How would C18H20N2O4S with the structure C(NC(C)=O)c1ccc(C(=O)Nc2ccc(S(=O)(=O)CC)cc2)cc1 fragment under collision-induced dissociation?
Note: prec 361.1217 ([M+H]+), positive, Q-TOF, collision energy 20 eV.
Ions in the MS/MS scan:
[361.121 [39], 321.110 [7], 319.111 [76], 304.083 [7], 302.085 [100], 209.083 [6], 208.077 [5], 176.071 [2], 118.042 [2]]
CCS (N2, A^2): 175.6
